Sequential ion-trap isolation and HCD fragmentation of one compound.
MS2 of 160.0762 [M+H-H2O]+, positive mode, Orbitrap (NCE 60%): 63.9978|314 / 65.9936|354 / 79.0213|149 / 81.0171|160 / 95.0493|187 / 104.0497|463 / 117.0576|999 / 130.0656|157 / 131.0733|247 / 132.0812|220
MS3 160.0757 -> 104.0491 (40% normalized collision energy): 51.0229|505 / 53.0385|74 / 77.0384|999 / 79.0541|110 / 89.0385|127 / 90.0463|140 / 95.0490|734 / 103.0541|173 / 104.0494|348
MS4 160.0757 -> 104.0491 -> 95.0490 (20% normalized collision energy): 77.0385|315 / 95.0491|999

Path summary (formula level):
C10H10NO+ -(C3H4O)-> C7H6N+
What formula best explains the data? C10H11NO2
Proposed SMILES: O=C(O)c1ccc2c(c1)CCCN2
